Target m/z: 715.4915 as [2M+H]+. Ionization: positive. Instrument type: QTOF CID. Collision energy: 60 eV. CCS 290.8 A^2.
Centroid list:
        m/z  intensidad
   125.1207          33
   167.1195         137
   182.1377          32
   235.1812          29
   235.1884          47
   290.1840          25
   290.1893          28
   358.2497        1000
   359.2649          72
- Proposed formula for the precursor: C42H63N6O4+
- Fragment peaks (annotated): 358.2497 C21H32N3O2+; 167.1195 C9H15N2O+; 125.1207 C8H15N+
- Assign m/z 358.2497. C21H32N3O2+
- Formula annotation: C21H31N3O2
- Number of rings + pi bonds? 8
- Proposed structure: C1CCc2onc(C(=O)N3CCC4(CCN(CC5CCC5)CC4)C3)c2C1
